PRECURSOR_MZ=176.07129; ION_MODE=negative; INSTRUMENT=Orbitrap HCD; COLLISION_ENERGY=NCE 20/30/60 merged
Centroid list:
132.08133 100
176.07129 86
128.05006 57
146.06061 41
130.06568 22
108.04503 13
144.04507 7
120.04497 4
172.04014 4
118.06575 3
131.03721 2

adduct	[M-H]-
formula	C10H11NO2
smiles	OC(=O)c1ccnc2c1CCCC2
